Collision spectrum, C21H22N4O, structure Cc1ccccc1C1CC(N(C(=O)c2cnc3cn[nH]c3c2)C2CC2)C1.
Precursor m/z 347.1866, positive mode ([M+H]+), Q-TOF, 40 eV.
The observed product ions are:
+++ above 30% of base peak: 105.070 [C8H9+] / 130.077 [C10H10+] / 145.102 [C11H13+] / 146.035 [C7H4N3O+] / 148.051 [C7H6N3O+] | ++ 5-30%: 91.055 [C7H7+] / 117.070 [C9H9+] / 118.041 [C6H4N3+] / 143.086 [C11H11+] / 158.071 / 160.051 / 160.087 / 186.066 [C10H8N3O+] / 201.077 [C10H9N4O+] / 229.109 [C12H13N4O+]
CCS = 189.5
